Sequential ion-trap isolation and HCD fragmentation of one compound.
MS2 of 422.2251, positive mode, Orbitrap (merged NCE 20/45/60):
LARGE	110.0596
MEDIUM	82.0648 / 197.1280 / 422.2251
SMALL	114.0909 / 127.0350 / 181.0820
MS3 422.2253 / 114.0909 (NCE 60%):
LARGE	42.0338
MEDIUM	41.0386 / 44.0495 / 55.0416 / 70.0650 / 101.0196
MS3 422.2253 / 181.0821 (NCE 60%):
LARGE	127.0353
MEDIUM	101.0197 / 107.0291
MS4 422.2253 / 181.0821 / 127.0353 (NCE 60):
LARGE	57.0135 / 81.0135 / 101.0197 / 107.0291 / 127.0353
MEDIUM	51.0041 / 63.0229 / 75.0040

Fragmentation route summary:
C22H30F2N3O3+, minus C16H18F2N2O2 gives C6H12NO+
C22H30F2N3O3+, minus C11H19N3O3 gives C11H11F2+, minus C4H6 gives C7H5F2+
Q: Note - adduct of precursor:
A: [M+H]+
Q: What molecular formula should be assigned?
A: C22H29F2N3O3
Q: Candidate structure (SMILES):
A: C1(=O)CC(NC(=O)C2(c3ccc(F)cc3F)CCCC2)CN1CCN1CCOCC1
